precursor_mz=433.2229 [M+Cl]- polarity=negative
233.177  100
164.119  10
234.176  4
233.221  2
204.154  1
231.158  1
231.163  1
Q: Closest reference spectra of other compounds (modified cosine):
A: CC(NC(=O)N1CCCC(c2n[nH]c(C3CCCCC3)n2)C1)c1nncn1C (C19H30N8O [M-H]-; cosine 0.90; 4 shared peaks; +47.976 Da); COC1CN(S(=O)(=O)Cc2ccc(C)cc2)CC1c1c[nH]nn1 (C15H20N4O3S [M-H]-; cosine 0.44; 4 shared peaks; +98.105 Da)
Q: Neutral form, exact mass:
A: 398.2543
Q: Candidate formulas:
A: C20H30N8O (-1.9 ppm), C17H39FN4OS2 (-3.6 ppm), C13H35N8O4P (+4.0 ppm), C22H36ClFN2O (+8.7 ppm); 46 CHNOPSFCl formulas within 10 ppm
Q: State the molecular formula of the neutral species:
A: C20H30N8O
Q: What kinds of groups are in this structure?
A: urea, piperidine
Q: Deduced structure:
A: O=C(NCc1nnc2n1CCC2)N1CCCC(c2n[nH]c(C3CCCCC3)n2)C1
Q: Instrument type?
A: Bruker timsTOF Pro 2
Q: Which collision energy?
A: 60 eV
Q: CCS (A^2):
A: 215.4
